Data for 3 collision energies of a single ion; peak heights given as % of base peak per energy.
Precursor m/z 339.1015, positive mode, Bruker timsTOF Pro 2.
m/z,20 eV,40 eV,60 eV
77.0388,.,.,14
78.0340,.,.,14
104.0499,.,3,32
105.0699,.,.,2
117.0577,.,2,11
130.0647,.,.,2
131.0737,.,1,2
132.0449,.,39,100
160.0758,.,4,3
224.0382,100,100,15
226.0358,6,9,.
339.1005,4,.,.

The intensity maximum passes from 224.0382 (C10H10NO3S+) at low energy to 132.0449 (C8H6NO+) at high energy.
1. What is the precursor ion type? [M+H]+
2. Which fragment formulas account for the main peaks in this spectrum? 224.0382 C10H10NO3S+, 132.0449 C8H6NO+, 117.0577 C8H7N+, 104.0499 C7H6N+, 78.0340 C5H4N+, 77.0388 C6H5+
3. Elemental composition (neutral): C15H18N2O5S
4. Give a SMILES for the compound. O=C(O)C1CCCN1C(=O)c1ccc(N2CCCS2(=O)=O)cc1
